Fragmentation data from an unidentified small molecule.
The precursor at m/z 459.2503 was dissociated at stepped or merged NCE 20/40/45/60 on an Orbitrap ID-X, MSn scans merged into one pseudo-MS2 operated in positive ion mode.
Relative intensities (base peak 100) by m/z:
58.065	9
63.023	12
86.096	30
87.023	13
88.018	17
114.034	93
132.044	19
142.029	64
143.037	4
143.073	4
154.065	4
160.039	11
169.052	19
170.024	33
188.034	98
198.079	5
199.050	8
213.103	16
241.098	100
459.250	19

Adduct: [M+H]+
Formula: C26H30N6O2
Smiles: O=C(Nc1nc2ccccc2n1CCCN(C)C)c1ccc2cc3n(c2c1)C(C)CCNC3=O
